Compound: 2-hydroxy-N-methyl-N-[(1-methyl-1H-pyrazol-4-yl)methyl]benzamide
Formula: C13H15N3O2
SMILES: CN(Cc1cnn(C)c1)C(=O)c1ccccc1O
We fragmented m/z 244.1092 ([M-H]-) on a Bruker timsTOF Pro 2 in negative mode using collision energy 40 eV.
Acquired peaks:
>30%	93.035 150.056
5-30%	92.027 94.043
<5%	108.059 142.063
